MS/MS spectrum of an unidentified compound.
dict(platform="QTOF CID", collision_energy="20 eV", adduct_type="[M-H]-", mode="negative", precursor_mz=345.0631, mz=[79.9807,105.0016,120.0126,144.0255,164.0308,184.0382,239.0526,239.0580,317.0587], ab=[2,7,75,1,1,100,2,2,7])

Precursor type [M-H]-; M(neutral) = 345.0631 + 1.0073 = 346.0704 Da.
Candidates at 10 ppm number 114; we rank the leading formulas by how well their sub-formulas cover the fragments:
C11H10N10O2S -1.5 ppm, 100%
C13H13F3N4O2S -2.2 ppm, 100%
C10H14N6O6S +2.4 ppm, 100%
C14H14F3N2O3P +2.8 ppm, 100%
C9H19ClN4O6S -2.9 ppm, 100%
Equal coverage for C13H13F3N4O2S and C11H10N10O2S in the MS/MS; the formula we report is C13H13F3N4O2S (-2.2 ppm, RDBE 8).
Assign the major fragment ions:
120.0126 C3H6NO2S-, loss of C10H6F3N3
105.0016 C3H5O2S-, loss of C10H7F3N4
Output: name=N-({1-[2-(trifluoromethyl)phenyl]-1H-1,2,3-triazol-4-yl}methyl)cyclopropanesulfonamide; formula=C13H13F3N4O2S; smiles=O=S(=O)(NCc1cn(-c2ccccc2C(F)(F)F)nn1)C1CC1
